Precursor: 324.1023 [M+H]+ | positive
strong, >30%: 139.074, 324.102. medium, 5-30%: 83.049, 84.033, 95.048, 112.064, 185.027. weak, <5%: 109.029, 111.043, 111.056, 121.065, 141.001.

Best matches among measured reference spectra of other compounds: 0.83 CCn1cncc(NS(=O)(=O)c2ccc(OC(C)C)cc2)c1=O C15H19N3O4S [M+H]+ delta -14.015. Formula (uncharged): C14H17N3O4S. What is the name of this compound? 4-ethoxy-N-(1-ethyl-6-oxo-1,6-dihydropyrimidin-5-yl)benzene-1-sulfonamide. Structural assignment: CCOc1ccc(S(=O)(=O)Nc2cncn(CC)c2=O)cc1. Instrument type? Bruker timsTOF Pro 2. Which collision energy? stepped 20/40/60 eV. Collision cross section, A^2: 181.8.
